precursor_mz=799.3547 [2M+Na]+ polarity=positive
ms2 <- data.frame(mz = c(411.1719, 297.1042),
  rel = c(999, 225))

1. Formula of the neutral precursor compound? C21H28N2O3S
2. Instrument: Bruker timsTOF Pro 2
3. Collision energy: stepped 20/40/60 eV
4. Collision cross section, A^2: 224.2
